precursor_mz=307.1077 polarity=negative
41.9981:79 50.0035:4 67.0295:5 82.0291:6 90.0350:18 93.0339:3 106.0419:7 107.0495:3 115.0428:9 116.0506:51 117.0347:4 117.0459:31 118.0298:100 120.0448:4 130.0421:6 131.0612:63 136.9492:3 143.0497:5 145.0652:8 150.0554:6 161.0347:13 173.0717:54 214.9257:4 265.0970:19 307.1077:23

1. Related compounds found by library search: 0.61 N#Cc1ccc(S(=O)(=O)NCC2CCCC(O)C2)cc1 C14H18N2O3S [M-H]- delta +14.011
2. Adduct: [M-H]-
3. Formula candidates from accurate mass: C18H19ClF2 (+2.1 ppm), C12H21ClN2O5 (+3.5 ppm), C18H16N2O3 (-3.6 ppm), C10H18ClFN6O2 (-4.6 ppm); 22 CHNOPSFCl formulas within 5 ppm
4. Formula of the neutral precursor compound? C18H16N2O3
5. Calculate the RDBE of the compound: 12
6. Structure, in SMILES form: C#CCOc1ccccc1C=NNC(=O)C(O)c1ccccc1
7. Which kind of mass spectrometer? Orbitrap ID-X, MSn scans merged into one pseudo-MS2
8. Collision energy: stepped or merged NCE 20/30/40/60
